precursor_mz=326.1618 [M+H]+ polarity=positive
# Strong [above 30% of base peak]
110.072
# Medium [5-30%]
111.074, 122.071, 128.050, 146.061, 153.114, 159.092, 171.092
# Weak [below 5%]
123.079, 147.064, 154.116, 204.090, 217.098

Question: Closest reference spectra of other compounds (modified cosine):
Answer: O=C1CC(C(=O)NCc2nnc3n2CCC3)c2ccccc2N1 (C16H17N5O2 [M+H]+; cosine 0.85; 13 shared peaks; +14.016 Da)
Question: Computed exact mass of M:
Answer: 325.1539
Question: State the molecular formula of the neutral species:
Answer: C17H19N5O2
Question: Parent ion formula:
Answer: C17H20N5O2+
Question: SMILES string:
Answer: CN(Cc1nnc2n1CCC2)C(=O)C1CC(=O)Nc2ccccc21
Question: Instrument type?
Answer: Bruker timsTOF Pro 2
Question: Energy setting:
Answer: 40 eV
Question: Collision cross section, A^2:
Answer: 171.8
